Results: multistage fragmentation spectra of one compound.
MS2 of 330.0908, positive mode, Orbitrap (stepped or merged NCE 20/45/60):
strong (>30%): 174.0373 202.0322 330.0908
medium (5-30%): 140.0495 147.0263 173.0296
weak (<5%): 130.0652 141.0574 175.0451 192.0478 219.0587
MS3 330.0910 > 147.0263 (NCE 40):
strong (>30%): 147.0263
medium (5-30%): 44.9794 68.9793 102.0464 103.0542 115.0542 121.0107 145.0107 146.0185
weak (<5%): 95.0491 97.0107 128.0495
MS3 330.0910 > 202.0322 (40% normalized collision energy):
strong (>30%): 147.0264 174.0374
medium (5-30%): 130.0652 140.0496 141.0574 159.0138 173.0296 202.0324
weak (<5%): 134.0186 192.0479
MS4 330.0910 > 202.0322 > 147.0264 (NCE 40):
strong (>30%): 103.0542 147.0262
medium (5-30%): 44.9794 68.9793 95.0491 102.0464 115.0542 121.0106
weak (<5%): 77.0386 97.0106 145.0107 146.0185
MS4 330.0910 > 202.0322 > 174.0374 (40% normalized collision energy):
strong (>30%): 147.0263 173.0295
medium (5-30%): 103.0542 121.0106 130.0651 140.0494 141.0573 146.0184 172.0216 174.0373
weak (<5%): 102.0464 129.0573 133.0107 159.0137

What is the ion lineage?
C16H16N3O3S+ -(C5H8N2O2)-> C11H8NOS+ -(C2HNO)-> C9H7S+
C16H16N3O3S+ -(C5H8N2O2)-> C11H8NOS+ -(CO)-> C10H8NS+
Adduct	[M+H]+
Formula	C16H15N3O3S
Smiles	Cc1nc(-c2cccs2)ccc1C(=O)NC1CCC(=O)NC1=O
Name	N-(2,6-dioxopiperidin-3-yl)-2-methyl-6-(thiophen-2-yl)pyridine-3-carboxamide
